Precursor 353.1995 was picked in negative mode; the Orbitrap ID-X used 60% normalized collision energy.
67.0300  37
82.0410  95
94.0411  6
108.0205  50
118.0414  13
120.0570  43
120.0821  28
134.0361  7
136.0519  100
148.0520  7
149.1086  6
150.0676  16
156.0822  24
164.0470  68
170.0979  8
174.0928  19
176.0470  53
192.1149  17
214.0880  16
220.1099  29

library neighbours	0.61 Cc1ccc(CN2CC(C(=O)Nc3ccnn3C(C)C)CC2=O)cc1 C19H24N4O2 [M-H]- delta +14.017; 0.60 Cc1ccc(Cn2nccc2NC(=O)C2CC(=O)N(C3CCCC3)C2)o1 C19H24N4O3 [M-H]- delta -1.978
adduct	[M-H]-
neutral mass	354.2056
formula	C20H26N4O2
fragments	164.0470 C7H6N3O2-, 136.0519 C6H6N3O-, 82.0410 C3H4N3-
smiles	Cc1cccc(N2CC(C(=O)Nc3ccnn3C(C)(C)C)CC2=O)c1C
